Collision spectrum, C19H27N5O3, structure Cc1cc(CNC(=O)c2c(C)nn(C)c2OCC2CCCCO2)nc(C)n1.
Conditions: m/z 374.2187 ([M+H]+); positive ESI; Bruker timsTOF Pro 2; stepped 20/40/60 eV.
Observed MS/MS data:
MZ 79.055 INT 11; MZ 81.071 INT 10; MZ 97.065 INT 100; MZ 113.071 INT 12; MZ 137.095 INT 8; MZ 139.051 INT 15; MZ 141.066 INT 83; MZ 164.082 INT 9; MZ 209.129 INT 25; MZ 237.124 INT 75; MZ 356.209 INT 9; MZ 374.219 INT 60
Ion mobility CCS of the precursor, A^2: 195.6
